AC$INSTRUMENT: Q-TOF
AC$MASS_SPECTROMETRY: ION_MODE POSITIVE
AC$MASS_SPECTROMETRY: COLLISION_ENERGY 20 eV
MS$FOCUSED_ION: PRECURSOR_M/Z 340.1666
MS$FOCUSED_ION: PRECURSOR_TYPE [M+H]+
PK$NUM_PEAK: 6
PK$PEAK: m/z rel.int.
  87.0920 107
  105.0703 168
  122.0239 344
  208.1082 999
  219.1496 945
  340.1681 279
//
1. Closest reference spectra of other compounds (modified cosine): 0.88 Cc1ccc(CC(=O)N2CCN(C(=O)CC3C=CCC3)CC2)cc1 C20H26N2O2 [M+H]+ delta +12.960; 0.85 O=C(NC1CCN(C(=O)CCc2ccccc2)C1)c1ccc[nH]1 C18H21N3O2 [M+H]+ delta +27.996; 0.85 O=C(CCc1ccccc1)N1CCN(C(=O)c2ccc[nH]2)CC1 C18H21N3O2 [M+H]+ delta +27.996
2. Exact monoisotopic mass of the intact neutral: 339.1583
3. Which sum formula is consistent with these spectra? C19H21N3O3
4. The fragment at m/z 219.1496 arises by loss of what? C6H3NO2
5. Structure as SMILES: Cc1cccc(CC(=O)N2CCN(C(=O)c3ccc(=O)[nH]c3)CC2)c1
